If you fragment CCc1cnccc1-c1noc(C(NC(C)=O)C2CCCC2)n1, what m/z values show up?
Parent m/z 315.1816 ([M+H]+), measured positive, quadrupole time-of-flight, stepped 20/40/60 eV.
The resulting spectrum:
96.0815 10 C6H10N+
98.0972 5 C6H12N+
118.0531 29
124.0763 3 C7H10NO+
131.0610 5 C8H7N2+
132.0667 4
133.0762 65 C8H9N2+
141.1027 4
148.0874 3 C8H10N3+
149.0716 3 C8H9N2O+
176.0825 4 C9H10N3O+
315.1834 100 C17H23N4O2+
CCS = 185.5
